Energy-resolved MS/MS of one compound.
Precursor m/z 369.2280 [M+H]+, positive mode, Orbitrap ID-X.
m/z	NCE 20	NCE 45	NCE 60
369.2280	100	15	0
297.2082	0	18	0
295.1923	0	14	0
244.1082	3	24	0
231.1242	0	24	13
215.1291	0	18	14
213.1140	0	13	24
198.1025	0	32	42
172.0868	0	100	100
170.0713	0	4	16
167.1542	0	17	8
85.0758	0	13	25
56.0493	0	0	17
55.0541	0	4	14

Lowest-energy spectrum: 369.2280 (C21H29N4O2+) on top. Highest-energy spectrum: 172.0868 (C10H10N3+) on top.
formula	C21H28N4O2
smiles	CCOC(=O)c1nc(N2CCN(C3CCCCC3)CC2)c2ccccc2n1
